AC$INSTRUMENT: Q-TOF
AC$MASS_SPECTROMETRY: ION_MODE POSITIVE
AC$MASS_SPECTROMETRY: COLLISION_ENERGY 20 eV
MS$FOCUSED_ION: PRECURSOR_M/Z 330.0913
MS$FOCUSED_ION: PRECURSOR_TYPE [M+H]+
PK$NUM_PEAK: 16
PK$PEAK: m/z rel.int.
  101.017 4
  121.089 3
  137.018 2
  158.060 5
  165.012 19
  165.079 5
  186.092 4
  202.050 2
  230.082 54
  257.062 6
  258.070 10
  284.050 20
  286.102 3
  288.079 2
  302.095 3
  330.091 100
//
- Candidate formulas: C16H15N3O3S (+1.9 ppm), C14H17F2N3S2 (+2.5 ppm), C21H12FNO2 (-3.6 ppm), C11H15F4N3O2S (+5.8 ppm); 70 CHNOPSFCl formulas within 10 ppm
- Elemental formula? C16H15N3O3S
- Loss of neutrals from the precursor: CO (carbon monoxide) to 302.095; CO2 (carbon dioxide) to 286.102; C2H6O (ethanol) to 284.050
- In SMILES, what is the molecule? CCOC(=O)c1ccc(NCc2cc(=O)n3ccsc3n2)cc1
